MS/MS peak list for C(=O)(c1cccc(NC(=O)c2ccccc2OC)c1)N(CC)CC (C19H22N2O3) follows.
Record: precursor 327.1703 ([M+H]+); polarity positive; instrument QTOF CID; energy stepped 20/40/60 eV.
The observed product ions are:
mass/charge	Int.	Annotation
135.0446	100	C8H7O2+
327.1709	97	C19H23N2O3+
254.0818	91	C15H12NO3+
107.0495	35	C7H7O+
77.0387	26	C6H5+
92.0259	13	C6H4O+
211.0632	8	C13H9NO2+
183.0698	8	C12H9NO+
226.0865	6	C14H12NO2+
208.0761	5	C14H10NO+
198.0916	4	C13H12NO+
100.0759	3	C5H10NO+
